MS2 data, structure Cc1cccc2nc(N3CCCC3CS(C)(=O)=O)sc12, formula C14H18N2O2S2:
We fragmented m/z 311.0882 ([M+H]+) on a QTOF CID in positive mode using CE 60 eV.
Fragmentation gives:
tall (above 30% of base peak): 150.0377 [C8H8NS+], 177.0485 [C9H9N2S+], 217.0796 [C12H13N2S+], 163.0452, 189.0484 [C10H9N2S+]. medium (5-30%): 149.0299 [C8H7NS+], 164.0432, 148.0219 [C8H6NS+], 203.0636 [C11H11N2S+], 176.0516 [C10H10NS+], 202.0577, 165.0468 [C8H9N2S+].
Ion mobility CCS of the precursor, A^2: 164.9
